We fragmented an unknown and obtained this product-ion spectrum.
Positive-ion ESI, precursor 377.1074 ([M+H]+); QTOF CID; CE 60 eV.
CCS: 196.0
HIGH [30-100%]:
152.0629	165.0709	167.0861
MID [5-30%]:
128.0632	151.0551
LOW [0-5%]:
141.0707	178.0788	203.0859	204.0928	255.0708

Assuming [M+H]+, subtracting the adduct gives 377.1074 - 1.0073 = 376.1001 Da for the neutral.
Neutral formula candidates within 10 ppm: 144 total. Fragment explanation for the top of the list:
C20H13F5N2 +0.6 ppm, 100%
C18H10F2N8 +1.3 ppm, 100%
C20H22ClO3P +1.6 ppm, 100%
C20H16N4O2S +1.9 ppm, 100%
C12H12N10O5 +2.4 ppm, 100%
Coverage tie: C20H16N4O2S and C20H13F5N2. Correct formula C20H16N4O2S, mass error +1.9 ppm, RDBE 15.
Identify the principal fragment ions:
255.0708 C13H11N4S+, loss of C7H6O2
167.0861 C13H11+, loss of C7H6N4O2S
165.0709 C13H9+, loss of C7H8N4O2S
Fragments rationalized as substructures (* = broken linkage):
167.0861 *C(c1ccccc1)c1ccccc1
165.0709 *C(c1ccccc1)c1ccccc1
Correct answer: Cc1nc(-c2nnc[nH]2)sc1C(=O)OC(c1ccccc1)c1ccccc1 with formula C20H16N4O2S
